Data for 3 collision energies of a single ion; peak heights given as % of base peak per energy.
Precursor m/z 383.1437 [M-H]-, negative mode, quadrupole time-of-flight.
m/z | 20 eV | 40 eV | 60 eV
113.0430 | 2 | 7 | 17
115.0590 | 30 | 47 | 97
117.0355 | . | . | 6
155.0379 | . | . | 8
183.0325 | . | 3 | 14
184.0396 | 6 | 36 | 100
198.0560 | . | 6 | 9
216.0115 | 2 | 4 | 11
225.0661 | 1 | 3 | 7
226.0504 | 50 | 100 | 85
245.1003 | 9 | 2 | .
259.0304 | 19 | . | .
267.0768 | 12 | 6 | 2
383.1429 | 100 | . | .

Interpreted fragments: 267.0768 C15H11N2O3-, 226.0504 C13H8NO3-, 216.0115 C11H6NO2S-, 115.0590 C6H11S-, 113.0430 C6H9S-
Formula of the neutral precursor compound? C21H24N2O3S
Connectivity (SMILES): Cc1noc(C)c1NC(=O)c1oc2ccccc2c1CSC1CCCCC1
